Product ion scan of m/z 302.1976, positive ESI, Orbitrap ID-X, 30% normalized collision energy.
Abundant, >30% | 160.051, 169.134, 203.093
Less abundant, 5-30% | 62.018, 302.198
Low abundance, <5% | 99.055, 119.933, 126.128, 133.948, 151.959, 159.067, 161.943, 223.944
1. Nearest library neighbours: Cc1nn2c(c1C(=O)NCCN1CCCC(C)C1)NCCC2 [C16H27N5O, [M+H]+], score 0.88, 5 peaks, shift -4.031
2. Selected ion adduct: [M+H]+
3. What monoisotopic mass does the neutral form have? 301.1903
4. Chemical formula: C16H23N5O
5. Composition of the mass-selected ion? C16H24N5O+
6. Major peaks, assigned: 203.093 C10H11N4O+; 169.134 C9H17N2O+; 160.051 C8H6N3O+
7. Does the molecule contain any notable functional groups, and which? amide; tertiary amine; pyridine; piperidine; pyrazole
8. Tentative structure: CC1CCCN(CCNC(=O)c2c(N)nn3ccccc23)C1
